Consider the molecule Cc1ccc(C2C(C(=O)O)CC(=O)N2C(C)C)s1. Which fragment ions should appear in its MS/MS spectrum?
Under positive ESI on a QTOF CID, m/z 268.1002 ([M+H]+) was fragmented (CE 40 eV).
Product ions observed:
MZ <- c(137.043, 135.027, 103.055, 181.032, 126.038, 97.011, 163.022, 111.027, 180.048, 139.038, 162.037, 153.038, 104.064, 91.054, 190.033, 139.058)
relInt <- c(100, 23, 13, 13, 13, 12, 12, 8, 6, 6, 5, 5, 5, 4, 4, 4)
label <- c("C8H9S+", "C8H7S+", NA, "C9H9O2S+", "C6H8NS+", "C5H5S+", "C9H7OS+", "C6H7S+", "C9H10NOS+", "C7H7O3+", "C9H8NS+", "C8H9OS+", NA, NA, "C10H8NOS+", "C8H11S+")
CCS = 158.4
